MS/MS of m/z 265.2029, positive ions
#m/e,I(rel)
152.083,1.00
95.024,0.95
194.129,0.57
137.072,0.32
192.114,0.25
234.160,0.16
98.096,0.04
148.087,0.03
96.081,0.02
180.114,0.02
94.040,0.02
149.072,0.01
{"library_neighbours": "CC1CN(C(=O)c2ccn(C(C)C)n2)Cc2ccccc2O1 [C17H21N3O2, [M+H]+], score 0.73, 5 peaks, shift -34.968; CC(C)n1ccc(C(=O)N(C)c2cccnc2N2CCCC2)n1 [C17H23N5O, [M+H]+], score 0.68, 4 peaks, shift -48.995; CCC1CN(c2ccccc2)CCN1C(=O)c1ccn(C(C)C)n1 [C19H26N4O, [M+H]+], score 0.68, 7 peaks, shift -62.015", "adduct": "[M+H]+", "neutral_mass": "264.1950", "candidate_formulas": "C11H25FN4O2 (-2.0 ppm), C14H24N4O (+2.3 ppm), C12H29N2O2P (-3.9 ppm), C13H29ClN2O (-4.6 ppm), C7H21FN10 (+8.2 ppm); 6 CHNOPSFCl formulas within 10 ppm", "formula": "C14H24N4O", "smiles": "CC(C)n1ccc(C(=O)N2CCN(C)C(C)(C)C2)n1", "instrument": "Bruker timsTOF Pro 2", "collision_energy": "40 eV", "ccs": "165.2"}
